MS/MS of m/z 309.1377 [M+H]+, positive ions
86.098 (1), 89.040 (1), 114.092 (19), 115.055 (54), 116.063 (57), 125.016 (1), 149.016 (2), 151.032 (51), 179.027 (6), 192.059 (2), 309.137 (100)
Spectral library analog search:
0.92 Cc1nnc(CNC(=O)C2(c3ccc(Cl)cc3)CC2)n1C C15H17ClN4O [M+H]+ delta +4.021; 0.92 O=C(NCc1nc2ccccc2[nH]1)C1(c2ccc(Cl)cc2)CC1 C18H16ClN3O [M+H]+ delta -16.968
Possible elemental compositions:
C16H21ClN2O2 (+4.1 ppm), C13H22ClF5 (-8.4 ppm), C9H18ClFN8O (+9.1 ppm); 34 CHNOPSFCl formulas within 10 ppm
So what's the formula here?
C16H21ClN2O2
Degree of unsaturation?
7
Give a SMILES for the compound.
CN1CCOC(CNC(=O)C2(c3cccc(Cl)c3)CC2)C1
MS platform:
Bruker timsTOF Pro 2
Collision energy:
stepped 20/40/60 eV
